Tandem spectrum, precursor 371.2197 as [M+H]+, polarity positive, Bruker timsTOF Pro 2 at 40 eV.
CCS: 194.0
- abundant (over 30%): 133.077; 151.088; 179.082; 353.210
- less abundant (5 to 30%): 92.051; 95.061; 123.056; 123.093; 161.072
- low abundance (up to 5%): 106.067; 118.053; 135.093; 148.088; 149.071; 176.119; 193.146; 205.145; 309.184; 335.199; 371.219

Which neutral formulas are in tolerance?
C19H26N6O2 (+1.9 ppm), C11H31ClN10S (-4.9 ppm), C16H36ClN2O3P (-7.5 ppm), C17H25F3N6 (+8.5 ppm); 50 CHNOPSFCl formulas within 10 ppm
Composition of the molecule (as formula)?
C19H26N6O2
What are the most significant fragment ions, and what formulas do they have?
353.210 C19H25N6O+, 179.082 C9H11N2O2+, 161.072 C9H9N2O+, 151.088 C8H11N2O+, 133.077 C8H9N2+, 123.093 C7H11N2+, 123.056 C6H7N2O+, 92.051 C6H6N+
Key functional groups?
amide, tertiary amine, pyridine, piperazine, pyrazole
What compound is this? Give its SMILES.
CN1CCN(c2ccc(NC(=O)c3cn(C)nc3C3CCOC3)nc2)CC1
